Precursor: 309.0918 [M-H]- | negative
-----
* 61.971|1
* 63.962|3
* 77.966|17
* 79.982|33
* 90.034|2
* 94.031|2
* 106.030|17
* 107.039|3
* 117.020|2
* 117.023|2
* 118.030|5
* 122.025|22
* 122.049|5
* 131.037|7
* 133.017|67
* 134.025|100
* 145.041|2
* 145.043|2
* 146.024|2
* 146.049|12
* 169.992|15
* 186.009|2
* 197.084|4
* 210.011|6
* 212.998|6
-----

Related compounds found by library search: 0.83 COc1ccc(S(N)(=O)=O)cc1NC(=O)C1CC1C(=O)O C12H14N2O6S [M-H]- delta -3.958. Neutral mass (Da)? 310.0987. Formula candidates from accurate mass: C14H18N2O4S (+1.1 ppm), C13H16FN4O2P (-1.3 ppm), C12H23O5PS (-4.2 ppm); 56 CHNOPSFCl formulas within 10 ppm. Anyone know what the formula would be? C14H18N2O4S. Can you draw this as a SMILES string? COc1ccc(S(N)(=O)=O)cc1NC(=O)CC1C=CCC1. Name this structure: 2-(cyclopent-2-en-1-yl)-N-(2-methoxy-5-sulfamoylphenyl)acetamide. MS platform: Bruker timsTOF Pro 2. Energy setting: 60 eV. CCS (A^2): 174.8.
